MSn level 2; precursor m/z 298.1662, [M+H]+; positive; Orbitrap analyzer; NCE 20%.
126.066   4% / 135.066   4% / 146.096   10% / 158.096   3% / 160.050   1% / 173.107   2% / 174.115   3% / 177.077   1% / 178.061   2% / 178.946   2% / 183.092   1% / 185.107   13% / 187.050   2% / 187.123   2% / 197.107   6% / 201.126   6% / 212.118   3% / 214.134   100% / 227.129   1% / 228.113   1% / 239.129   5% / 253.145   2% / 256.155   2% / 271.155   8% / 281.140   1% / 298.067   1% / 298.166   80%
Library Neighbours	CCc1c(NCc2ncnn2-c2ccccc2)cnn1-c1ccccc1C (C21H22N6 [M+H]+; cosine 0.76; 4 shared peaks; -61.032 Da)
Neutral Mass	297.1590
Candidate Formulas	C16H19N5O (-0.1 ppm), C12H24FNO6 (+0.5 ppm), C16H27NS2 (+1.5 ppm), C8H23N7O3S (+2.1 ppm); 9 CHNOPSFCl formulas within 5 ppm
Formula	C16H19N5O
Precursor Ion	C16H20N5O+
Fragments	214.134 C13H16N3+; 201.126 C12H15N3+; 197.107 C13H13N2+; 185.107 C12H13N2+
Groups	benzene ring, pyrazole
Smiles	Cc1ccc(C)c(-n2ncc(NCc3noc(C)n3)c2C)c1
